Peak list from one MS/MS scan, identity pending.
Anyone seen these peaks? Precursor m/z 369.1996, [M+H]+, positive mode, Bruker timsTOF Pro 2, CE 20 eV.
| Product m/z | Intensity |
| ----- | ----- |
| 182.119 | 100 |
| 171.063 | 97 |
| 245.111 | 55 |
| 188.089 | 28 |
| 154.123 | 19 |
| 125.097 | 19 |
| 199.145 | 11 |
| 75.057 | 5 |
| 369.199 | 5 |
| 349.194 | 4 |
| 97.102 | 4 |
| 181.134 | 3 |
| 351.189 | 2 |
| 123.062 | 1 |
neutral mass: 368.1911
fragments: 245.111 C11H15F2N2O2+; 188.089 C9H12F2NO+; 171.063 C9H9F2O+
formula: C19H26F2N2O3
rdbe: 7
groups: amide; benzene ring
smiles: CC(NC(=O)CNC(=O)CC1CCCCC1)c1cccc(OC(F)F)c1
